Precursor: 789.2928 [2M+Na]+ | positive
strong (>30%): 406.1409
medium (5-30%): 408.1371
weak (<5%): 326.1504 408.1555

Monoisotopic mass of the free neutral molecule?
383.1515
Formula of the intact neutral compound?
C17H25N3O5S
MS2 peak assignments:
406.1409 C17H25N3NaO5S+
Propose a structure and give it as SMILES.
COc1cc(NC(=O)C(C)NC(=O)C2CCCC2)ccc1NS(C)(=O)=O
MS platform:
Bruker timsTOF Pro 2
Collision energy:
40 eV
CCS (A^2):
266.9
